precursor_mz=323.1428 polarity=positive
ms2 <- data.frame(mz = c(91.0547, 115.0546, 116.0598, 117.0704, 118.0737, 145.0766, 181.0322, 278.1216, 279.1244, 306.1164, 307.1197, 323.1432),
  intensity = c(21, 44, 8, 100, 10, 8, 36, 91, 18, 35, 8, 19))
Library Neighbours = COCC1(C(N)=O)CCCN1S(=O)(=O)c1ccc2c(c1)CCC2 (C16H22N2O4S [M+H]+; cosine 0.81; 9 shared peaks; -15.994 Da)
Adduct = [M+H]+
Neutral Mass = 322.1351
Candidate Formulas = C16H22N2O3S (+1.3 ppm), C12H21F2N4O2P (-4.6 ppm), C10H22ClF3N4O2 (-8.7 ppm), C13H26N2O3S2 (-9.2 ppm); 45 CHNOPSFCl formulas within 10 ppm
Formula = C16H22N2O3S
Precursor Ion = C16H23N2O3S+
Neutral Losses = CH3NO (formamide (or NH3 + CO)) to 278.1216
Smiles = CC1CCC(C(N)=O)CN1S(=O)(=O)c1ccc2c(c1)CCC2
Name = 1-(2,3-dihydro-1H-indene-5-sulfonyl)-6-methylpiperidine-3-carboxamide
Instrument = Bruker timsTOF Pro 2
Collision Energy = 20/40/60 eV combined
Ccs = 170.7
